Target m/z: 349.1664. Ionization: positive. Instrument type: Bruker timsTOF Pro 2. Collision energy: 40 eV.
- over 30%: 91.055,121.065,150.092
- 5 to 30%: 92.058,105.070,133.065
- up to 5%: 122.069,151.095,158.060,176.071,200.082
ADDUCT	[M+H]+
FORMULA	C20H20N4O2
FRAGMENTS	150.092 C9H12NO+; 133.065 C9H9O+; 121.065 C8H9O+; 105.070 C8H9+; 91.055 C7H7+
GROUPS	phenol, urea, benzene ring, pyrazole
SMILES	O=C(Nc1ccn(Cc2ccccc2)n1)N1CCc2ccc(O)cc2C1
